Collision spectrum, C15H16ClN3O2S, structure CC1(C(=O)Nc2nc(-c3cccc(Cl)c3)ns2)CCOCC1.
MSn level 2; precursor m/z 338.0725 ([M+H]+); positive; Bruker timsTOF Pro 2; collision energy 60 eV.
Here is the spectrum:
69.0704:23 71.0874:2 75.0016:28 77.0387:5 79.0545:40 81.0700:100 99.0804:18 134.0068:2 137.0033:31 138.0107:80 169.9829:85 212.0032:4
CCS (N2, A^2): 180.0
